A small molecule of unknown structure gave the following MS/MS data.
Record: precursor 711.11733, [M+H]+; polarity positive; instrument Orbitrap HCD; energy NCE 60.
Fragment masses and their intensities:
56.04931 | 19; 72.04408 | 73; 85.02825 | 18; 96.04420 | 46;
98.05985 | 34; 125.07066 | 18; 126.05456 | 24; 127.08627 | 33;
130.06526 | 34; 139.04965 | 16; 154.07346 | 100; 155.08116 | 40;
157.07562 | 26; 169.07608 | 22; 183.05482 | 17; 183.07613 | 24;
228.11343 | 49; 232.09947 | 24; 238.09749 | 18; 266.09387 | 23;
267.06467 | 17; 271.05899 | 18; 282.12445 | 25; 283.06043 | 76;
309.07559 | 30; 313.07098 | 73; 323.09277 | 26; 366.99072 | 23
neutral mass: 710.1110
precursor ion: C31H31N6O6S4+
formula: C31H30N6O6S4
groups: lactam, alcohol, aniline nitrogen, benzene ring, indole, piperazine, pyrrolidine
smiles: CN1C(=O)C2(Cc3cn(C45CC67SSC(CO)(C(=O)N6C4Nc4ccccc45)N(C)C7=O)c4ccccc34)SSC1(CO)C(=O)N2C
name: Chetomin
